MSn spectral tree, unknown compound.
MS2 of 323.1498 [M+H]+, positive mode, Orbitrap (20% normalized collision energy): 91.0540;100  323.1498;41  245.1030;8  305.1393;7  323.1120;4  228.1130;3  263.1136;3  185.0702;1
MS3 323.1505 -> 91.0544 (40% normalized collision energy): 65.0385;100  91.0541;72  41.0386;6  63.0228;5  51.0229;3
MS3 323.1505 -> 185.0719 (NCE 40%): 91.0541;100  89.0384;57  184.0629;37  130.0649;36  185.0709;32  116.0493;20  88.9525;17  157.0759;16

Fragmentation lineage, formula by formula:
C18H19N4O2+ -(C11H12N4O2)-> C7H7+
Formula: C18H18N4O2
Smiles: O=C1CC(Cn2ccn3nccc3c2=O)CN1Cc1ccccc1
